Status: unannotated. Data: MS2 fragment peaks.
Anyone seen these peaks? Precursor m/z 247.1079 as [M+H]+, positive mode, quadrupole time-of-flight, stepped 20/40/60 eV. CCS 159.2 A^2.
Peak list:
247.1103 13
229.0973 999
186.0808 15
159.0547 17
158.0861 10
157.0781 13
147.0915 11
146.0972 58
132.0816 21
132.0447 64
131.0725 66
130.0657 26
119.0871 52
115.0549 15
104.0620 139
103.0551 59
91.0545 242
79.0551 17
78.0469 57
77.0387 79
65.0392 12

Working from [M+H]+: M = 247.1079 - 1.0073 = 246.1006 Da.
The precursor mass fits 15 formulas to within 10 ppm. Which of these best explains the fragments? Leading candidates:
C13H14N2O3 +0.7 ppm, 100%
C7H15N6O2P +4.9 ppm, 100%
C11H19O4P -6.0 ppm, 83%
Parsimony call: C13H14N2O3 (+0.7 ppm, RDBE 8) beats C7H15N6O2P, which covers the fragments equally but needs more heteroatom kinds.
Candidate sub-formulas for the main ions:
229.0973 C13H13N2O2+, loss of water (H2O)
119.0871 C9H11+, loss of C4H4N2O3
104.0620 C8H8+, loss of C5H7N2O3
103.0551 C8H7+, loss of C5H8N2O3
91.0545 C7H7+, loss of C6H8N2O3; benzyl/tropylium
78.0469 C6H6+, loss of C7H9N2O3
77.0387 C6H5+, loss of C7H10N2O3; phenyl
For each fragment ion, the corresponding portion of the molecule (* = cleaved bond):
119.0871 *c1ccc(C(C)C)cc1
78.0469 *c1ccc(*)cc1
77.0387 *c1ccc(*)cc1
So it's CC(C)c1ccc(-n2cc(O)c(C(=O)O)n2)cc1, which fits C13H14N2O3.
